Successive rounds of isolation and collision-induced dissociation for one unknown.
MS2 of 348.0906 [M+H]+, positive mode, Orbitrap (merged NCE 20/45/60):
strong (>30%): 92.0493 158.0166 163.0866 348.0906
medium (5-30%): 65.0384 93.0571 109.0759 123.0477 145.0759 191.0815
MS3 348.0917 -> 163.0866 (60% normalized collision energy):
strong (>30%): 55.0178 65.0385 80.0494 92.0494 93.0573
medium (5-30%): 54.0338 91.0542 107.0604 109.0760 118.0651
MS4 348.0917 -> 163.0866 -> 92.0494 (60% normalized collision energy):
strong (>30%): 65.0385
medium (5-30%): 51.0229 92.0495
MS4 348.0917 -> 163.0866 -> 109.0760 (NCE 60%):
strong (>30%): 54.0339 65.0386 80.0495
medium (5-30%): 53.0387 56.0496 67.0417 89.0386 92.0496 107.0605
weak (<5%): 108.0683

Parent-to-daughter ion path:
C17H16ClFN3O2+ -(C8H5ClFNO)-> C9H11N2O+ -(C3H5NO)-> C6H6N+
C17H16ClFN3O2+ -(C8H5ClFNO)-> C9H11N2O+ -(C3H2O)-> C6H9N2+
Composition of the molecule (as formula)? C17H15ClFN3O2. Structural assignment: O=C(NCc1cccnc1)C1CC(=O)N(c2ccc(Cl)c(F)c2)C1. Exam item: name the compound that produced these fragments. EiM08-09420.
